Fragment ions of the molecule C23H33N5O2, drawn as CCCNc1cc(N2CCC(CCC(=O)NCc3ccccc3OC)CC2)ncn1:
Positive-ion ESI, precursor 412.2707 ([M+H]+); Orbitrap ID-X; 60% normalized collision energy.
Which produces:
91.0539:58[C7H7+] 93.0695:27[C7H9+] 107.0489:4[C7H7O+] 109.0643:13[C7H9O+] 119.0600:8[C7H7N2+] 121.0644:100[C8H9O+] 165.1133:9[C8H13N4+] 191.1294:4[C10H15N4+] 219.1605:6[C12H19N4+] 247.1920:5[C14H23N4+] 257.1777:4 275.1874:14[C15H23N4O+]
